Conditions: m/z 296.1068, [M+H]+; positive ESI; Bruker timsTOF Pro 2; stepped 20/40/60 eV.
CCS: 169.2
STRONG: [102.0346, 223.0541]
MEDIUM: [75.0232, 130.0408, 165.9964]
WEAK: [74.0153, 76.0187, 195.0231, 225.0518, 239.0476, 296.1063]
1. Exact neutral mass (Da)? 295.0991
2. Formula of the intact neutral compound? C13H17N3O3S
3. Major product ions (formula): 223.0541 C10H11N2O2S+; 165.9964 C7H4NO2S+; 102.0346 C7H4N+; 75.0232 C6H3+
4. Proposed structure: CCNC(=O)CN(CC)S(=O)(=O)c1cccc(C#N)c1
